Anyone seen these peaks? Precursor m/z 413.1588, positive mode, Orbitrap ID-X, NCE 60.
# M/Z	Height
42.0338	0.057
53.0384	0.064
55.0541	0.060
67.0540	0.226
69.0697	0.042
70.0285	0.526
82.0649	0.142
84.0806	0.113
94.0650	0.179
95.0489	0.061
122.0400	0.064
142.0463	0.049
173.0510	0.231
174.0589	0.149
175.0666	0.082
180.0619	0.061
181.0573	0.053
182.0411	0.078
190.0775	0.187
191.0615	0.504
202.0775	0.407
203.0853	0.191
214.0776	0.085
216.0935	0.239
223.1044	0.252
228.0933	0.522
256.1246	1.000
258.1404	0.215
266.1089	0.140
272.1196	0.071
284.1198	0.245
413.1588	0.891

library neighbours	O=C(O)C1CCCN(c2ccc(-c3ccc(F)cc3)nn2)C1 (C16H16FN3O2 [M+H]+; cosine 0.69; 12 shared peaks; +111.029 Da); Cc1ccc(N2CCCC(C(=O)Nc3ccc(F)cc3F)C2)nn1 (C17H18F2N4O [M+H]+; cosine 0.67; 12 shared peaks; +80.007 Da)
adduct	[M+H]+
formula	C22H19F3N4O
fragments	256.1246 C15H15FN3+; 228.0933 C13H11FN3+; 202.0775 C11H9FN3+; 191.0615 C10H8FN2O+; 70.0285 C3H4NO+
smiles	C1(C(=O)Nc2cc(F)cc(F)c2)CCCN(c2ccnc(-c3ccc(F)cc3)n2)C1
